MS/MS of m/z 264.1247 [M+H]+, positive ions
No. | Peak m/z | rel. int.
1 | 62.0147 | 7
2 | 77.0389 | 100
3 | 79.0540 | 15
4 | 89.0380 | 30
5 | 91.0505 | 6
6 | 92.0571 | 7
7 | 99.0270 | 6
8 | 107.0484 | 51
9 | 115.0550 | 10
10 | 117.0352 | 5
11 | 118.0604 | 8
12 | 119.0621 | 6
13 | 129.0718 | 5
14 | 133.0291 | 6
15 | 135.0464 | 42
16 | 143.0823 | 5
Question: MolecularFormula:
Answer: C14H17NO4
Question: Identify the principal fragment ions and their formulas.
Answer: 135.0464 C8H7O2+, 107.0484 C7H7O+, 77.0389 C6H5+
Question: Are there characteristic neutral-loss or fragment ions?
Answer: 77.0389 = phenyl
Question: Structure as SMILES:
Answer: c1ccc(CNC(=O)C(OC)C2CC2)cc1C(=O)O
Question: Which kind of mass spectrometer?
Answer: Bruker timsTOF Pro 2
Question: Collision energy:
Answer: 60 eV
Question: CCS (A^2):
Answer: 161.2
